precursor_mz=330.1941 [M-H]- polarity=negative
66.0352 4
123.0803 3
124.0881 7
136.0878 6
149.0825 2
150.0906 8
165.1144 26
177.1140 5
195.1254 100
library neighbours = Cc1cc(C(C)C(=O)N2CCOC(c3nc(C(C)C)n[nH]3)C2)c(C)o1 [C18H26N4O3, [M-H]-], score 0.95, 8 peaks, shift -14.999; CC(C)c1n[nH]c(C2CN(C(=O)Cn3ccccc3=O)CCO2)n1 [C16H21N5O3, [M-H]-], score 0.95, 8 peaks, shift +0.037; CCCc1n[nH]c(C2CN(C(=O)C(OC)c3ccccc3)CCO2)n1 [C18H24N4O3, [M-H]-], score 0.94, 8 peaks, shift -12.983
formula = C17H25N5O2
fragments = 195.1254 C9H15N4O-; 165.1144 C8H13N4-; 150.0906 C9H12NO-; 136.0878 C7H10N3-; 124.0881 C6H10N3-
rdbe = 8
smiles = CC(C)c1n[nH]c(C2CN(C(=O)CC(C)n3cccc3)CCO2)n1
instrument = Bruker timsTOF Pro 2
collision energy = 40 eV
ccs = 180.3
